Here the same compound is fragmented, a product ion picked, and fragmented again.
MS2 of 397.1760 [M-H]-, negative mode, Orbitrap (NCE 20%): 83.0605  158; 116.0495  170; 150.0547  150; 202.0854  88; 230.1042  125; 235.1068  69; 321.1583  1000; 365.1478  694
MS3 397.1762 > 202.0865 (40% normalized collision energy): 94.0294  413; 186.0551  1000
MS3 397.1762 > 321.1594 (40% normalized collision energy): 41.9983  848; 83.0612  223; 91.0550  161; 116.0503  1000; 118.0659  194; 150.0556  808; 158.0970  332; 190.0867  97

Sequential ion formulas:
C22H25N2O5- -(C10H13NO3)-> C12H12NO2-
C22H25N2O5- -(C2H4O3)-> C20H21N2O2-
Which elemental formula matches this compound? C22H26N2O5. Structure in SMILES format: COC(=O)C(Cc1ccccc1)NC(=O)CCCNC(=O)c1cccc(OC)c1.
